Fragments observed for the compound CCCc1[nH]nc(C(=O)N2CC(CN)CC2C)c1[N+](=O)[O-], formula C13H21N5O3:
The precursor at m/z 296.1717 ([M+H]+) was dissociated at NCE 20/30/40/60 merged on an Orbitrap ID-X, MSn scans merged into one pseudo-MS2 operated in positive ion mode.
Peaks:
strong (>30%): 70.065 296.172
medium (5-30%): 79.054 81.070 84.081 96.081 98.096 182.056 199.083 211.083 279.145
